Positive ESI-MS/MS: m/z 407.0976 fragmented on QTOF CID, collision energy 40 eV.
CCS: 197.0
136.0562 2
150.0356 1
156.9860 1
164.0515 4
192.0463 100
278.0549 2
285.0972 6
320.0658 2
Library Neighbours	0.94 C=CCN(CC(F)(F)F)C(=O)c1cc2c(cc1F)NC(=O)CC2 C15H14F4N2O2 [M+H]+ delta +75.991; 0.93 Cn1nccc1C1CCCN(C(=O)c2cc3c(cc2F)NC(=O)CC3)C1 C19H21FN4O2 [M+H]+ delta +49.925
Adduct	[M+H]+
Formula	C20H17ClF2N2O3
Smiles	O=C1CCc2cc(C(=O)N3CCOC(c4ccc(F)c(Cl)c4)C3)c(F)cc2N1
